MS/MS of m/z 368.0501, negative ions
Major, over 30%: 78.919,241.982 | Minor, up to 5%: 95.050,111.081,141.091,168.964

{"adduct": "[M-H]-", "formula": "C16H20BrNO4", "smiles": "O=C(O)CN(Cc1cccc(Br)c1)C(=O)CC1CCOCC1", "instrument": "Bruker timsTOF Pro 2", "collision_energy": "40 eV", "ccs": "183.8"}
